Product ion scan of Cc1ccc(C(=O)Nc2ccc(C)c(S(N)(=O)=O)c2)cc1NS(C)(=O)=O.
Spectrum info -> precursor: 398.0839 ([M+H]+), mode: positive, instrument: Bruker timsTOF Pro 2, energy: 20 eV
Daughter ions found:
134.0607 5% C8H8NO+
212.0377 10% C9H10NO3S+
225.1021 6%
253.0975 91%
254.1051 100%
319.0990 20% C15H17N3O3S+
381.0578 15% C16H17N2O5S2+
398.0835 55% C16H20N3O5S2+
Ion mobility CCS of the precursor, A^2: 200.6
